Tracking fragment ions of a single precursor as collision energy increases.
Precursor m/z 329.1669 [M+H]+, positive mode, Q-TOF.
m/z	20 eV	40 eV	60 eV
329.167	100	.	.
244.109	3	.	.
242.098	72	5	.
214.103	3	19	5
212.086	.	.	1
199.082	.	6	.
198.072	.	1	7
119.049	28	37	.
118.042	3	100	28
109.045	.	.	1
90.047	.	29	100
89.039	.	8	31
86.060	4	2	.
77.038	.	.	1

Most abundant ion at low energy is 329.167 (C19H22FN2O2+); at high energy it is 90.047 (C7H6+).
{"fragments": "242.098 C15H13FNO+, 214.103 C14H13FN+, 119.049 C8H7O+, 118.042 C8H6O+, 90.047 C7H6+, 89.039 C7H5+", "formula": "C19H21FN2O2", "smiles": "Cc1ccc(NC(=O)c2ccc(CN3CCOCC3)cc2)cc1F", "name": "N-(3-fluoro-4-methylphenyl)-4-[(morpholin-4-yl)methyl]benzamide"}
